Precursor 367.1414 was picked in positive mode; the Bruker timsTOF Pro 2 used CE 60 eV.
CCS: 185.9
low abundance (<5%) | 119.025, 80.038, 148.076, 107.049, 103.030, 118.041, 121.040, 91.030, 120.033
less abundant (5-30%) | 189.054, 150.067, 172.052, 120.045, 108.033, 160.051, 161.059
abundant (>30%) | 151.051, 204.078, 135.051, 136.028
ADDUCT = [M+H]+
FORMULA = C19H18N4O4
SMILES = COc1ccc(-c2noc(CCN3C(=O)C(C)Oc4ccccc43)n2)cn1
